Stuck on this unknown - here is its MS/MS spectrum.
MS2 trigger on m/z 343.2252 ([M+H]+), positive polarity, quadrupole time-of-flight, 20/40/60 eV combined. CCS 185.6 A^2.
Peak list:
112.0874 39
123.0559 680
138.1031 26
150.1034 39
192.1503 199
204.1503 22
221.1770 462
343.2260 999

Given [M+H]+, one obtains M = 343.2252 - 1.0073 = 342.2179 Da.
Taking C18H26N6O from the 25 candidates at 10 ppm (+3.3 ppm error, RDBE 9).
Taking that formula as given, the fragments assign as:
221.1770 C12H21N4+, loss of C6H6N2O
192.1503 C11H18N3+, loss of C7H9N3O
150.1034 C8H12N3+, loss of C10H15N3O
123.0559 C6H7N2O+, loss of C12H20N4
112.0874 C5H10N3+, loss of C13H17N3O
Structural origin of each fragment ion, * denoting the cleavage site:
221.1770 *N1CC(c2nc(C(C)C)n[nH]2)C(C2CC2)C1
123.0559 *C(=O)c1n[nH]c(C)c1C
112.0874 *c1nc(C(C)C)n[nH]1
This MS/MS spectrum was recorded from Cc1[nH]nc(C(=O)N2CC(c3nc(C(C)C)n[nH]3)C(C3CC3)C2)c1C, which has the formula C18H26N6O.
